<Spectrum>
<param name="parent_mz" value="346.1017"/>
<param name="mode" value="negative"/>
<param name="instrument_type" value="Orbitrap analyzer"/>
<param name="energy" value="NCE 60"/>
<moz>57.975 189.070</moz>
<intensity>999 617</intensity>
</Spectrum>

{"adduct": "[M+Cl]-", "neutral_mass": "311.1322", "formula": "C19H18FNO2", "precursor_ion": "C19H18ClFNO2-"}
